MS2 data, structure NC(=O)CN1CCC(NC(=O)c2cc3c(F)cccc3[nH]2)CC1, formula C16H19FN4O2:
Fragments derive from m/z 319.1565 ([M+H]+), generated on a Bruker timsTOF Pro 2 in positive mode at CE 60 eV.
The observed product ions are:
small peaks, 0-5%: 87.0555,94.0657. mid-size peaks, 5-30%: 70.0653,84.0807. big peaks, 30-100%: 96.0811,107.0295,134.0406,162.0356.
CCS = 180.2
